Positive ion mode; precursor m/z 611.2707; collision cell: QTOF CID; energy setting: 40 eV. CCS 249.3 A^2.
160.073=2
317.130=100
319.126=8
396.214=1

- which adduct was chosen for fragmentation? [2M+Na]+
- Predicted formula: C15H22N2O2S
- Which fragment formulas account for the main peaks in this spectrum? 317.130 C15H22N2NaO2S+
- Proposed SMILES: CC1(CNC(=O)NC(CO)c2ccccc2)CCCS1
